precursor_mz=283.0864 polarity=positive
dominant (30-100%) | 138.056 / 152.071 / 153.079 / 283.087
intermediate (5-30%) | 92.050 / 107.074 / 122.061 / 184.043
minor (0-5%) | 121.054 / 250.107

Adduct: [M+H]+
Neutral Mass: 282.0787
Formula: C11H14N4O3S
Precursor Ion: C11H15N4O3S+
Fragments: 184.043 C8H10NO2S+, 152.071 C8H10NO2+, 138.056 C7H8NO2+, 122.061 C7H8NO+, 107.074 C7H9N+
Smiles: COc1ccnc(CSc2n[nH]c(=O)n2C)c1OC
Instrument: Bruker timsTOF Pro 2
Collision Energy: 20 eV
Ccs: 161.2
